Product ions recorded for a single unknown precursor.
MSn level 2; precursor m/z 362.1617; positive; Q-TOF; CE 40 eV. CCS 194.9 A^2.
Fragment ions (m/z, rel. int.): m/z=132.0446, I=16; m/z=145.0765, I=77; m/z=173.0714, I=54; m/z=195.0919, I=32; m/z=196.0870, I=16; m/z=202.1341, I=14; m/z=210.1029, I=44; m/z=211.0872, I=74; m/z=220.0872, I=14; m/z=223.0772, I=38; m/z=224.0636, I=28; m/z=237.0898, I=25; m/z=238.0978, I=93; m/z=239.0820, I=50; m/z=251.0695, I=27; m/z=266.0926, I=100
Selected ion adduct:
[M+H]+
What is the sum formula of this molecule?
C20H19N5O2
Please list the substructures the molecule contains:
amide; benzene ring; furan; imidazole; pyrazole
Resolved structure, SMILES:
Cc1ncn(Cc2cccc(NC(=O)c3cc(-c4ccco4)[nH]n3)c2)c1C
Structure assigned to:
N-{3-[(4,5-dimethyl-1H-imidazol-1-yl)methyl]phenyl}-5-(furan-2-yl)-1H-pyrazole-3-carboxamide
